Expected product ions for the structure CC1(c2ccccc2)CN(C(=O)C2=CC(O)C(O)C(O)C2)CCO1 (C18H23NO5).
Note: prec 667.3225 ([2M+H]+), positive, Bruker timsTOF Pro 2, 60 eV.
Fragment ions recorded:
83.0493 / 197 "C5H7O+", 111.0444 / 220 "C6H7O2+", 121.0297 / 33 "C7H5O2+",
139.0398 / 252 "C7H7O3+", 143.0870 / 24 "C11H11+", 155.0707 / 141 "C8H11O3+",
155.0861 / 22, 157.0507 / 100 "C7H9O4+", 160.1116 / 158,
178.1245 / 207 "C11H16NO+", 181.1015 / 27, 183.0649 / 94,
201.0786 / 65 "C12H11NO2+", 270.1494 / 90 "C17H20NO2+", 298.1454 / 78 "C18H20NO3+",
316.1543 / 387, 334.1647 / 999
CCS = 251.8
